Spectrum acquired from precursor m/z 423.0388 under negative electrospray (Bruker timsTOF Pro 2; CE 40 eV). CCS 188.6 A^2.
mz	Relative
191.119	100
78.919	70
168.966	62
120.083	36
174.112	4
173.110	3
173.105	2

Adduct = [M-H]-
Formula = C18H21BrN2O3S
Smiles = c1ccc(CS(=O)(=O)N(C)CC(=O)Nc2c(C)cccc2C)cc1Br
